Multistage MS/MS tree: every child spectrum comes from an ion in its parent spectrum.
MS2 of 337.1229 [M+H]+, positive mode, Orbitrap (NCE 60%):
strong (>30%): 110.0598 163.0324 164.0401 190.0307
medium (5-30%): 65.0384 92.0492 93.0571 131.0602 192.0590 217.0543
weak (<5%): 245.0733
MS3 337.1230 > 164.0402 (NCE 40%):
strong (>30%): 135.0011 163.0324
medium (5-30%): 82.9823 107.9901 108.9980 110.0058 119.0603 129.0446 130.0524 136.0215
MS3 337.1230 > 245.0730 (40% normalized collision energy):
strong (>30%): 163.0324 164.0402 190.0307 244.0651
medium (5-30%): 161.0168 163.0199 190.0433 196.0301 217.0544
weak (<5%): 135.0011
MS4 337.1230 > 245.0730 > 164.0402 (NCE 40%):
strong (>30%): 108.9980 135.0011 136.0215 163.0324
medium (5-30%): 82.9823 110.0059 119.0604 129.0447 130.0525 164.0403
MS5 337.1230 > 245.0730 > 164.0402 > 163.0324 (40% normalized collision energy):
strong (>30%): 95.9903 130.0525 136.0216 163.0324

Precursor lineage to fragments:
C17H17N6S+ -(C9H9N4)-> C8H8N2S+
C17H17N6S+ -(C6H6N)-> C11H11N5S+ -(C3H3N3)-> C8H8N2S+ -(H)-> C8H7N2S+
Question: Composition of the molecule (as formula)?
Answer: C17H16N6S
Question: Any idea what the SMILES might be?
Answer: CCc1nc(Nc2cnn(Cc3ccccn3)c2)c2ccsc2n1
